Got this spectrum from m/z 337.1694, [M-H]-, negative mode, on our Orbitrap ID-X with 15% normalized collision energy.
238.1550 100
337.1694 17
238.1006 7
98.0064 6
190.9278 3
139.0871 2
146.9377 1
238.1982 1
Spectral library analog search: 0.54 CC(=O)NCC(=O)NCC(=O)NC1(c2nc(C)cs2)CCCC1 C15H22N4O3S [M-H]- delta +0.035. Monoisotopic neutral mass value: 338.1776. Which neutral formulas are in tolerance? C16H26N4O2S (-2.9 ppm), C17H32Cl2O2 (-3.7 ppm), C16H23F5N2 (-4.3 ppm); 18 CHNOPSFCl formulas within 5 ppm. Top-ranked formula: C16H26N4O2S. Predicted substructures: urea, piperidine, thiophene. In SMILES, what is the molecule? CC(C)(C)NC(=O)N1CCC(CNC(=O)Nc2cccs2)CC1.
